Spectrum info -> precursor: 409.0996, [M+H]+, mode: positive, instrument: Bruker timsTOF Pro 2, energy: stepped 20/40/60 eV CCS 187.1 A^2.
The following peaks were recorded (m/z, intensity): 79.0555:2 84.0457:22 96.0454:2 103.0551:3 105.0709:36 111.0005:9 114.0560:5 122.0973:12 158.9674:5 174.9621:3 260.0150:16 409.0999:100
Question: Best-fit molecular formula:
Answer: C19H21ClN2O4S
Question: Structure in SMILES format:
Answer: O=C(NCCc1ccccc1)C1CN(S(=O)(=O)c2ccccc2Cl)CCO1
Question: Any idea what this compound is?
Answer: 4-(2-chlorobenzenesulfonyl)-N-(2-phenylethyl)morpholine-2-carboxamide
